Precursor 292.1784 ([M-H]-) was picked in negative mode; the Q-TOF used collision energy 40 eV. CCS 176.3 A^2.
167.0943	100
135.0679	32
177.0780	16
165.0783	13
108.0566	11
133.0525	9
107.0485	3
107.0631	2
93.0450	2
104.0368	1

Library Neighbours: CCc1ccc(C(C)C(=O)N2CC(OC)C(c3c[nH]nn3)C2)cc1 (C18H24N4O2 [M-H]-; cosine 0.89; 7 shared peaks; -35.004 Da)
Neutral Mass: 293.1852
Formula: C14H23N5O2
Precursor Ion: C14H22N5O2-
Groups: amide, methoxy, tertiary amine, pyrrolidine
Smiles: CCN(CC(=O)N1CC(OC)C(c2c[nH]nn2)C1)C1CC1
